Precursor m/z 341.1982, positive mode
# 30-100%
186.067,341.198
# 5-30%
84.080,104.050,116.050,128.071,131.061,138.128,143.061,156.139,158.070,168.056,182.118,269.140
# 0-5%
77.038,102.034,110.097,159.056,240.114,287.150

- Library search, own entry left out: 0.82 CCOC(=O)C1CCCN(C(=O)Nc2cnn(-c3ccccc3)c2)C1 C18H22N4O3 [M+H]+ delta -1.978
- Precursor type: [M+H]+
- Provide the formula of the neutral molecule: C19H24N4O2
- Calculated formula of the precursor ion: C19H25N4O2+
- Which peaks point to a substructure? 84.080 = tetrahydropyridinium (piperidine type), 77.038 = phenyl
- SMILES: O=C(Nc1cnn(-c2ccccc2)c1)N1CCC(OC2CCC2)CC1
- Instrument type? Bruker timsTOF Pro 2
- CE: 20/40/60 eV combined
- Collision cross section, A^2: 196.1
